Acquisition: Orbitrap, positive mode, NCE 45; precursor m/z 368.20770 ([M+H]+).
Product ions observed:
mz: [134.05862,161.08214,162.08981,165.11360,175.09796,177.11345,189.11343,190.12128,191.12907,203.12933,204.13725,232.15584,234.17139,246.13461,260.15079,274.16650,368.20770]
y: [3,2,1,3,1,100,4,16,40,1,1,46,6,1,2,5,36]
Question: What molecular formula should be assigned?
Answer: C20H25N5O2
Question: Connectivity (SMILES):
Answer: CCC1CN2C=NC(N3CCN(C(=O)COc4ccccc4)CC3)=CC2=N1
Question: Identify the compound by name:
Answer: 1-(4-{2-ETHYL-2H,3H-IMIDAZO[1,2-C]PYRIMIDIN-7-YL}PIPERAZIN-1-YL)-2-PHENOXYETHAN-1-ONE
